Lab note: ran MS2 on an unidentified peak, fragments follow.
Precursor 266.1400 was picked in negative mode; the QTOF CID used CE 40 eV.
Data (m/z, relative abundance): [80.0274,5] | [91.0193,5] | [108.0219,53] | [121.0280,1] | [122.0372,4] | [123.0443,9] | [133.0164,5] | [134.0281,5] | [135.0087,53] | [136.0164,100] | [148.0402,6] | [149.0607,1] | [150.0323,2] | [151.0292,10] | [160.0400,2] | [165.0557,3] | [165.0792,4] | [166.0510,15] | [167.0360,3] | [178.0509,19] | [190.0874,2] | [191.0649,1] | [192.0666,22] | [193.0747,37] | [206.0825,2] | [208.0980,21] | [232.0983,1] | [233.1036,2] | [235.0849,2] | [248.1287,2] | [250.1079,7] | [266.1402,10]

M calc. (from [M-H]-): 266.1400 + 1.0073 = 267.1473 Da
We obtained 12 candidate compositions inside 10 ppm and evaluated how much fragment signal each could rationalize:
C14H21NO4 +0.8 ppm, 94%
C7H21N7O2S -1.7 ppm, 79%
C9H22ClN5O2 +4.0 ppm, 90%
C7H18FN7O3 +6.6 ppm, 80%
Top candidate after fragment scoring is C14H21NO4 at +0.8 ppm with RDBE 5.
Diagnostic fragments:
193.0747 C10H11NO3-, loss of C4H9O
192.0666 C10H10NO3-, loss of C4H10O
136.0164 C7H4O3-, loss of C7H16NO
135.0087 C7H3O3-, loss of C7H17NO
108.0219 C6H4O2-, loss of C8H16NO2
Hit: 2-hydroxy-N-(3-hydroxy-2,3-dimethylbutan-2-yl)-4-methoxybenzamide, C14H21NO4, COc1ccc(C(=O)NC(C)(C)C(C)(C)O)c(O)c1
